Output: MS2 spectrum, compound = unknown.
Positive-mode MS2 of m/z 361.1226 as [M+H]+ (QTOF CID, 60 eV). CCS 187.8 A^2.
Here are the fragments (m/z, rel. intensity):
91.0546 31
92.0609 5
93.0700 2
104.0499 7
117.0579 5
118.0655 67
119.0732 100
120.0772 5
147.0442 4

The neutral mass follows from [M+H]+ as 361.1226 - 1.0073 = 360.1153 Da.
Formula: C18H20N2O4S, +2.6 ppm, RDBE 10 (one of 107 candidates at 10 ppm).
Can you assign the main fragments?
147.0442 C9H7O2+, loss of C9H14N2O2S
119.0732 C8H9N+, loss of C10H12NO4S
118.0655 C8H8N+, loss of C10H13NO4S
117.0579 C8H7N+, loss of C10H14NO4S
104.0499 C7H6N+, loss of C11H15NO4S
91.0546 C7H7+, loss of C11H14N2O4S; benzyl/tropylium
Cleaved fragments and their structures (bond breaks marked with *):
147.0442 *C(=O)c1ccc2c(c1)COC2
This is N-[1-(2-methanesulfonamidophenyl)ethyl]-1,3-dihydro-2-benzofuran-5-carboxamide (C18H20N2O4S): CC(NC(=O)c1ccc2c(c1)COC2)c1ccccc1NS(C)(=O)=O
